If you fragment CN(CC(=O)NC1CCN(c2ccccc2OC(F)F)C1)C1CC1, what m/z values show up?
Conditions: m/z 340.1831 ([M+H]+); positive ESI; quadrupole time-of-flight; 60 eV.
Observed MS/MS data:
+++, over 30%: [84.082]
++, 5 to 30%: [115.054 120.045 133.054 144.081 170.061 172.076]
+, up to 5%: [77.039 104.051 130.066 146.061 212.089]
CCS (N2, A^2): 176.0
